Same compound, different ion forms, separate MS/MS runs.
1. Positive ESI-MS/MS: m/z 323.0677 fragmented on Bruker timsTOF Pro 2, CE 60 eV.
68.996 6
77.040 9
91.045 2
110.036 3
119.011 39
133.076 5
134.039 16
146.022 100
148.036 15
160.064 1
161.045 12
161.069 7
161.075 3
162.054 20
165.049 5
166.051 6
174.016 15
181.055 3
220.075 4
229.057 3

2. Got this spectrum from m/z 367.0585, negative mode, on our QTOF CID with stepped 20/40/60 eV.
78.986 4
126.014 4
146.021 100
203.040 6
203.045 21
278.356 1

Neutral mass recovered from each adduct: 322.0604 from 323.0677 as [M+H]+, 322.0603 from 367.0585 as [M+HCOO]-.
FORMULA: C12H13F3N2O3S
FRAGMENTS: from the [M+H]+ precursor, 174.016 C7H3F3NO+, 161.069 C9H9N2O+, 148.036 C6H5F3N+, 146.022 C6H3F3N+, 133.076 C8H9N2+
SMILES: C(=O)(c1ccncc1C(F)(F)F)N(C)C1CCS(=O)(=O)C1
